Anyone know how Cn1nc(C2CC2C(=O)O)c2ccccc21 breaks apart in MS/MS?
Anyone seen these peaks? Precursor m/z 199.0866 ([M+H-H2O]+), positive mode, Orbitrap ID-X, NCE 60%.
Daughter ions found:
91.054 | 15 / 103.054 | 15
115.054 | 19 / 128.062 | 25
129.057 | 23 C9H7N+ / 130.065 | 15 C9H8N+
143.073 | 47 C10H9N+ / 144.081 | 100 C10H10N+
154.065 | 21 C11H8N+ / 155.060 | 48 C10H7N2+
156.068 | 53 C10H8N2+ / 169.076 | 21 C11H9N2+
